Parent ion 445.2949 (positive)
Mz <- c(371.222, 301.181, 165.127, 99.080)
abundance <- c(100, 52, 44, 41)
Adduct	[M+H-2H2O]+
Neutral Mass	480.3087
Formula	C27H44O7
Rdbe	6
Class	Steroids and steroid derivatives / Bile acids, alcohols and derivatives
Np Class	Terpenoids > Steroids
Name	20-HYDROXYECDYSONE
Smiles	CC(C)(O)CCC(O)C(C)(O)C1CCC2(O)C3=CC(=O)C4CC(O)C(O)CC4(C)C3CCC12C
Instrument	Orbitrap ID-X
Collision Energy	30% (normalized)
